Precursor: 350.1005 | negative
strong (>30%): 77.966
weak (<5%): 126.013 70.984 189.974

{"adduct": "[M-H]-", "neutral_mass": "351.1075", "candidate_formulas": "C8H23ClFN7OS2 (-0.1 ppm), C16H18F5NS (-0.7 ppm), C16H21N3O2S2 (+0.7 ppm), C13H22FN3O3S2 (-2.5 ppm), C10H24Cl2FN5OS (+4.3 ppm); 90 CHNOPSFCl formulas within 10 ppm", "formula": "C16H21N3O2S2", "smiles": "S(N)(=O)(=O)c1cnc(N2CCCCC2CCc2ccccc2)s1", "name": "2-[2-(2-phenylethyl)piperidin-1-yl]-1,3-thiazole-5-sulfonamide", "instrument": "Bruker timsTOF Pro 2", "collision_energy": "60 eV", "ccs": "189.9"}
